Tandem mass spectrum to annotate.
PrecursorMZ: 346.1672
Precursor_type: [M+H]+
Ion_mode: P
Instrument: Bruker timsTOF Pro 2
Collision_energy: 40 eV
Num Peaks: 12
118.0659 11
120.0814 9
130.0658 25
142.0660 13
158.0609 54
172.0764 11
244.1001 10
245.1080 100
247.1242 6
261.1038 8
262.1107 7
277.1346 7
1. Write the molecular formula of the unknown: C20H19N5O
2. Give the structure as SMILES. n1(Cc2cccc(NCc3cc4ccccc4nc3OC)c2)cnnc1
